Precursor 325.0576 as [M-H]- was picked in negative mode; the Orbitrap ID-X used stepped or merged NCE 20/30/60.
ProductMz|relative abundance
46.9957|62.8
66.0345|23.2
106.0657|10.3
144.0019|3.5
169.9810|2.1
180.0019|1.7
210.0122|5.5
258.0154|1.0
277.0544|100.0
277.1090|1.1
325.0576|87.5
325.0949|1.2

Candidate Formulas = C11H6F4N8 (-0.9 ppm), C11H14F3N2O4P (+1.7 ppm), C15H16ClFN2OS (-2.2 ppm), C8H15F5N4S2 (-2.9 ppm), C16H6N8O (-4.8 ppm); 46 CHNOPSFCl formulas within 5 ppm
Formula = C15H16ClFN2OS
Fragments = 277.0544 C14H11ClFN2O-; 210.0122 C10H6ClFNO-; 106.0657 C7H8N-; 66.0345 C4H4N-; 46.9957 CH3S-
Groups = amide, thioether, benzene ring, aryl fluoride, aryl chloride
Smiles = c1cccn1C(CCSC)C(=O)Nc1ccc(F)c(Cl)c1
